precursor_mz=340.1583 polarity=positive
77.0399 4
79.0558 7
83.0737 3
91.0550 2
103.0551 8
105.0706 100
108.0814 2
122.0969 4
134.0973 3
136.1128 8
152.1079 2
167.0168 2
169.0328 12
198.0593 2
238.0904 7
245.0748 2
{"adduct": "[M+H]+", "formula": "C17H25NO4S", "groups": "alcohol; sulfonamide; benzene ring; pyrrolidine", "name": "3-[1-(2-ethylbenzenesulfonyl)pyrrolidin-2-yl]oxan-4-ol", "smiles": "C1(C2COCCC2O)CCCN1S(=O)(=O)c1ccccc1CC", "instrument": "Bruker timsTOF Pro 2", "collision_energy": "40 eV", "ccs": "171.6"}
